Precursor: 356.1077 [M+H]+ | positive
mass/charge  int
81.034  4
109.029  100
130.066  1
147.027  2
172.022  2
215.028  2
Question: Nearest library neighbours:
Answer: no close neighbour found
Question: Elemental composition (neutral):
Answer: C18H17N3O3S
Question: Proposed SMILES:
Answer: CC(=O)NCc1ccc(-c2csc(NC(=O)c3occc3C)n2)cc1
Question: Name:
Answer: N-{4-[4-(acetamidomethyl)phenyl]-1,3-thiazol-2-yl}-3-methylfuran-2-carboxamide
Question: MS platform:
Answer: Bruker timsTOF Pro 2
Question: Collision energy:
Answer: 60 eV
